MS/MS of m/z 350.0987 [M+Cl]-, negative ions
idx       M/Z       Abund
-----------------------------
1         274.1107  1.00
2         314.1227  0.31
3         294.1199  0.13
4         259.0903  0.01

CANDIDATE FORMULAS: C13H16F3N5O (-4.4 ppm), C18H18FNO3 (+7.1 ppm), C8H16F3N7O3 (+8.3 ppm), C9H18N9O2P (-8.9 ppm); 41 CHNOPSFCl formulas within 10 ppm
FORMULA: C13H16F3N5O
SMILES: Cc1cc(C(=O)NC(c2c(C)nn(C)c2C)C(F)(F)F)[nH]n1
INSTRUMENT: Bruker timsTOF Pro 2
COLLISION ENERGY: 20 eV
CCS: 237.0
